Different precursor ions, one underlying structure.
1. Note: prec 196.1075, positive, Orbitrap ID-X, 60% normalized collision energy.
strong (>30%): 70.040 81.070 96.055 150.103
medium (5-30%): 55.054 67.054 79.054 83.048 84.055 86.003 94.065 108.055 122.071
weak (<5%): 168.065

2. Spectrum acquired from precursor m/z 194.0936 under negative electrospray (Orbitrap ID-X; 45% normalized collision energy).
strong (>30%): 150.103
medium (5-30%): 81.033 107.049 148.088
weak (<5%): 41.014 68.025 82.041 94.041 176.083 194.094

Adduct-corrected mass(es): 195.1002 from 196.1075 as [M+H]+, 195.1009 from 194.0936 as [M-H]-.
Proposed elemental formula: C9H13N3O2
Peak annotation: from the [M+H]+ precursor, 150.103 C8H12N3+, 96.055 C4H6N3+, 81.070 C6H9+, 79.054 C6H7+, 70.040 C2H4N3+
Top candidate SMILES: O=C(O)C1CCC(c2ncn[nH]2)CC1
